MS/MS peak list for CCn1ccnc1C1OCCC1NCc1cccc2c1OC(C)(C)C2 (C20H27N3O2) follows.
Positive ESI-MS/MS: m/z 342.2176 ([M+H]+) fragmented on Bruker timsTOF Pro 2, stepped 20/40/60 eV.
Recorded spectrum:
# LOW
133.0652 [C9H9O+],133.1015 [C10H13+]
# MID
91.0545 [C7H7+],105.0703 [C8H9+]
# HIGH
119.0496 [C8H7O+],161.0967 [C11H13O+],342.2183 [C20H28N3O2+]
CCS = 180.7
